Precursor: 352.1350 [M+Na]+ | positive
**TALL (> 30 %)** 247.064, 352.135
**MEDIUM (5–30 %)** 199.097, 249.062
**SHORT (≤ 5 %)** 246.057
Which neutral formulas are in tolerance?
C19H23NO2S (+2.5 ppm), C10H20N9O2P (-6.0 ppm), C13H26Cl2FN3O (+6.3 ppm), C16H27NO2S2 (-7.7 ppm), C12H28NO5PS (+9.7 ppm); 44 CHNOPSFCl formulas within 10 ppm
Formula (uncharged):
C19H23NO2S
Precursor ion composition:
C19H23NNaO2S+
Peak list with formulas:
247.064 C11H14NNaO2S+, 199.097 C11H14NNaO+
Degree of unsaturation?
9
Molecular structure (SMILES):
Cc1ccc(CS(=O)CC(=O)NCCc2ccccc2C)cc1
Which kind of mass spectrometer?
Bruker timsTOF Pro 2
Collision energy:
20 eV
Collision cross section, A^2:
179.3
